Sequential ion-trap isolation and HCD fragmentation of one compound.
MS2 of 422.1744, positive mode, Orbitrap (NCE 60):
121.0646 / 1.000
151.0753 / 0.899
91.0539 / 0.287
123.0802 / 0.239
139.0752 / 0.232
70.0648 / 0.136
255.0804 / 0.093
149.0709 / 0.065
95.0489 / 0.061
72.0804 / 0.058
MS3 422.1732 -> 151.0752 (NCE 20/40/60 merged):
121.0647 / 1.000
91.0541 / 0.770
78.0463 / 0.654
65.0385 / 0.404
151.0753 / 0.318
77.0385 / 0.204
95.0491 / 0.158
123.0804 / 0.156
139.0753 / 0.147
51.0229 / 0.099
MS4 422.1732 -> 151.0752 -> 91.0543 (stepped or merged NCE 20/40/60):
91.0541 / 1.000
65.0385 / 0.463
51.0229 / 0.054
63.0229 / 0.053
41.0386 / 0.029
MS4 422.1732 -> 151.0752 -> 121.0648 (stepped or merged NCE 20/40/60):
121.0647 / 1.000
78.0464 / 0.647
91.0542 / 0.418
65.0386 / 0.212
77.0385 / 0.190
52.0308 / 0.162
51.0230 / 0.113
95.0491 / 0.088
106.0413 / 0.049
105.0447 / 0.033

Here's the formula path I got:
C20H28N3O5S+ -(C11H17N3O3S)-> C9H11O2+ -(C2H4O2)-> C7H7+
C20H28N3O5S+ -(C11H17N3O3S)-> C9H11O2+ -(CH2O)-> C8H9O+
adduct: [M+H]+
formula: C20H27N3O5S
smiles: COc1ccc(OC)c(CNC(=O)c2[nH]c(C)c(S(=O)(=O)N3CCCC3)c2C)c1
name: N-[(2,5-DIMETHOXYPHENYL)METHYL]-3,5-DIMETHYL-4-(PYRROLIDINE-1-SULFONYL)-1H-PYRROLE-2-CARBOXAMIDE
